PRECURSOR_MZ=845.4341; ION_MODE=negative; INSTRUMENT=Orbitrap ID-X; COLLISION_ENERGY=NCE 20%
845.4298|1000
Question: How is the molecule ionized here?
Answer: [M-H]-
Question: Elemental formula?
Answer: C46H62N4O11
